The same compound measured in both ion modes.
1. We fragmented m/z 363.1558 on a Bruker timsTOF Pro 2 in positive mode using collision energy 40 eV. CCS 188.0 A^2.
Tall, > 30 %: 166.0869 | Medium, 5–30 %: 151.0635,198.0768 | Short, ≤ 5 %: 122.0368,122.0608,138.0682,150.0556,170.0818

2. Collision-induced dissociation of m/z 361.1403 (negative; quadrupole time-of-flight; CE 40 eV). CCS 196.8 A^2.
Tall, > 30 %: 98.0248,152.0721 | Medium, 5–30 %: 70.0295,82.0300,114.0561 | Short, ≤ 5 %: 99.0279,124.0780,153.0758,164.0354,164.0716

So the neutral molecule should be 362.1485 from 363.1558 as [M+H]+; 362.1476 from 361.1403 as [M-H]-.
Formula	C18H22N2O6
Fragments	from the [M+H]+ precursor, 198.0768 C9H12NO4+; 166.0869 C9H12NO2+; 151.0635 C8H9NO2+; 150.0556 C8H8NO2+
Smiles	COc1ccc(N2CC(C(=O)N3CCC(C(=O)O)C3)CC2=O)cc1OC
